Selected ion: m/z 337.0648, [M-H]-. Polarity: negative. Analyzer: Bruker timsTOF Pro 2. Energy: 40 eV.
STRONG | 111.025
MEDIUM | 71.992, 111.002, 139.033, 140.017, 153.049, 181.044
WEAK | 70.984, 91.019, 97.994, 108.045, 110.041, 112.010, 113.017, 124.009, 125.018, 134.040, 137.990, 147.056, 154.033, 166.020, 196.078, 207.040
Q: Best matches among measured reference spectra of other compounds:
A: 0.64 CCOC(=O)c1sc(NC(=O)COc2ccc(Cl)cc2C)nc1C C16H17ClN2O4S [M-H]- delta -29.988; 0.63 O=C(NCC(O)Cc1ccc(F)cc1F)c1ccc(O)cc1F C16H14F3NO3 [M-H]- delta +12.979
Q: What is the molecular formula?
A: C15H15FN2O4S
Q: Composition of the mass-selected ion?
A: C15H14FN2O4S-
Q: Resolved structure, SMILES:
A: c1cc(OC(C)(C)C(=O)NCc2nc(C(=O)O)cs2)ccc1F
